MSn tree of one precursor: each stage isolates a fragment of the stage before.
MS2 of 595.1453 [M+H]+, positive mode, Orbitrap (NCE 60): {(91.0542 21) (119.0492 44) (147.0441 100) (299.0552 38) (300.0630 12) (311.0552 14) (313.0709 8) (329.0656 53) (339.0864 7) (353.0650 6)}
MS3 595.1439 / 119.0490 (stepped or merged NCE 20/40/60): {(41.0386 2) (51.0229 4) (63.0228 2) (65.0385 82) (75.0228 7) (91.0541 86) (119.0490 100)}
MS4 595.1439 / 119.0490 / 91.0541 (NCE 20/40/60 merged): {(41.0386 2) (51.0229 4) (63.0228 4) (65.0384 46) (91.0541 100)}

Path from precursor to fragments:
C30H27O13+, minus C22H20O12 gives C8H7O+, minus CO gives C7H7+
formula	C30H26O13
smiles	O=C(C=Cc1ccc(O)cc1)OC1C(c2c(O)cc(O)c3c(=O)cc(-c4ccc(O)c(O)c4)oc23)OC(CO)C(O)C1O
name	Orientin-2''-O-p-trans-coumarate
main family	Fabaceae
